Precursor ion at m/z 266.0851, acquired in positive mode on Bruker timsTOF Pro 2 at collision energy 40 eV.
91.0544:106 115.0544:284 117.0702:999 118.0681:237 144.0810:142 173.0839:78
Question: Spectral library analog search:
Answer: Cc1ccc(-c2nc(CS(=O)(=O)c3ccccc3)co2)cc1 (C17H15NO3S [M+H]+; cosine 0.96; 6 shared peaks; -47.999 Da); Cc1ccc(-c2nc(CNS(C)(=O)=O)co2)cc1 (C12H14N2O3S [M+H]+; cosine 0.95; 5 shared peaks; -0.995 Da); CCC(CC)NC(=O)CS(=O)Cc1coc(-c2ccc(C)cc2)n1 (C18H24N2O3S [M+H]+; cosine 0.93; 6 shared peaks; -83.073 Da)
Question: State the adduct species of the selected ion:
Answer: [M+H]+
Question: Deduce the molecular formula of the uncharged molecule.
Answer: C13H15NO3S
Question: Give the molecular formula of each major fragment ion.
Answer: 173.0839 C11H11NO+, 144.0810 C10H10N+, 91.0544 C7H7+
Question: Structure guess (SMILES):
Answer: c1(C)ccc(-c2nc(CS(=O)(=O)CC)co2)cc1
Question: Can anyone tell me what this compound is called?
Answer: 4-[(ethanesulfonyl)methyl]-2-(4-methylphenyl)-1,3-oxazole
